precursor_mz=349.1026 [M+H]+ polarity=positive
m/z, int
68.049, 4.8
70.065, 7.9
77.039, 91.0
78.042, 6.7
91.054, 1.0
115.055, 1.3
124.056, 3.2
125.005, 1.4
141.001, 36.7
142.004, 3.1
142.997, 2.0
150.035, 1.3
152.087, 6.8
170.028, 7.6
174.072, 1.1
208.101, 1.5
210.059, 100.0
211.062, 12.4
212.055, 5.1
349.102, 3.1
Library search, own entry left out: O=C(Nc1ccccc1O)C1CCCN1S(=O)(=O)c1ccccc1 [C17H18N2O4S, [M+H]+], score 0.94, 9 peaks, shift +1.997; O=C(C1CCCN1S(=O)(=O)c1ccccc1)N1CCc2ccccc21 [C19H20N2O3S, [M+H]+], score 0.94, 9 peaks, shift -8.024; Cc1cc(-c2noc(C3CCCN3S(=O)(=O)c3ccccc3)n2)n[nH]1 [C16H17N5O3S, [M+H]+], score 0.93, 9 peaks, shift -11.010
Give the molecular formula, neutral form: C17H17FN2O3S
Parent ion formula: C17H18FN2O3S+
Peak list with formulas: 210.059 C10H12NO2S+; 170.028 C7H8NO2S+; 141.001 C6H5O2S+; 124.056 C7H7FN+; 77.039 C6H5+; 70.065 C4H8N+; 68.049 C4H6N+
Are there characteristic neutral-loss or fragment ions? 77.039 = phenyl
Assigned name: N-(3-fluorophenyl)-2-[N-(prop-2-en-1-yl)benzenesulfonamido]acetamide
Translate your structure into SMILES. C=CCN(CC(=O)Nc1cccc(F)c1)S(=O)(=O)c1ccccc1
Instrument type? Bruker timsTOF Pro 2
CE: 20/40/60 eV combined
Collision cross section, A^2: 178.2
